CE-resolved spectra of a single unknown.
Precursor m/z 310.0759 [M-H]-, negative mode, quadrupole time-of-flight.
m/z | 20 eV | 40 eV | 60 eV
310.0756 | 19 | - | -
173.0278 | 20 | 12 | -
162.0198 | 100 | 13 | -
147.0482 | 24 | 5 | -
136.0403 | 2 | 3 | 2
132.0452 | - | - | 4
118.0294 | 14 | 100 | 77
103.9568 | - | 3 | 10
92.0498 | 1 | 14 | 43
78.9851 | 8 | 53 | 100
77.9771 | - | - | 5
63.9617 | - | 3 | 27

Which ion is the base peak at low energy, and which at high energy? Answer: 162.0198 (C8H4NO3-) and 78.9851 (CH3O2S-), respectively.
Fragments	173.0278 C7H9O3S-, 162.0198 C8H4NO3-, 147.0482 C6H11O2S-, 118.0294 C7H4NO-, 103.9568 C2O3S-, 92.0498 C6H6N-, 78.9851 CH3O2S-, 63.9617 O2S-
Formula	C14H17NO5S
Smiles	O=C(CS(=O)(=O)C1CCCC1)Nc1ccc(C(=O)O)cc1
